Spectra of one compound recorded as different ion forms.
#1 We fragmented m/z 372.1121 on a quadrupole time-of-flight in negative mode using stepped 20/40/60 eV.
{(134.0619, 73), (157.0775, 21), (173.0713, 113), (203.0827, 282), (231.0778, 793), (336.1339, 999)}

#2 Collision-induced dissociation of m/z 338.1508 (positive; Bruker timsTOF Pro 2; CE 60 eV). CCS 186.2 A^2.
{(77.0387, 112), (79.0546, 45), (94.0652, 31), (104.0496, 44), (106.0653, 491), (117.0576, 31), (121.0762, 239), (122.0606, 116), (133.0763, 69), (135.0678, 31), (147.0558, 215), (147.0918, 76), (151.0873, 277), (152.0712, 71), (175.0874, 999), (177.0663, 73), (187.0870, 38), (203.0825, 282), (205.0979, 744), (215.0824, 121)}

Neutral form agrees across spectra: 337.1427 from 372.1121 as [M+Cl]-; 337.1435 from 338.1508 as [M+H]+.
- Give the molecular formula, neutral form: C19H19N3O3
- Exercise: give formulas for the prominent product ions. from the [M+H]+ precursor, 205.0979 C11H13N2O2+; 203.0825 C11H11N2O2+; 175.0874 C10H11N2O+; 151.0873 C8H11N2O+; 106.0653 C7H8N+
- Inferred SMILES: O=C(Nc1cnc2c(c1)COCC2)C1CC(=O)N(c2ccccc2)C1
